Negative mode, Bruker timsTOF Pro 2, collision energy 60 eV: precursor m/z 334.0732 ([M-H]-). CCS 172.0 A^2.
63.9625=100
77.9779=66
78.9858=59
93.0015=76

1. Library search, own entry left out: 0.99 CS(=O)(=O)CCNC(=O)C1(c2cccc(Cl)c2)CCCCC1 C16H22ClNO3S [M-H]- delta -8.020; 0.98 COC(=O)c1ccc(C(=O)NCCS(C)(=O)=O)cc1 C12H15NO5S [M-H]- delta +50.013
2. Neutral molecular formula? C14H16F3NO3S
3. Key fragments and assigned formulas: 93.0015 C2H5O2S-, 78.9858 CH3O2S-, 77.9779 CH2O2S-, 63.9625 O2S-
4. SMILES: CS(=O)(=O)CCNC(=O)C1(c2cccc(C(F)(F)F)c2)CC1
